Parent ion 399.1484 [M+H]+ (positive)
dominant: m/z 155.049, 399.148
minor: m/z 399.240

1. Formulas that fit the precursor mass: C20H22N4O3S (-0.3 ppm), C20H20ClFN6 (-2.7 ppm), C13H25F3O10 (+2.9 ppm); 72 CHNOPSFCl formulas within 5 ppm
2. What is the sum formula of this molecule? C20H22N4O3S
3. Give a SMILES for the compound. c1c(S(=O)(=O)N2CCCN(C(=O)c3cccc4ccccc34)CC2)ncn1C
4. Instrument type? Orbitrap ID-X
5. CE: 20% (normalized)
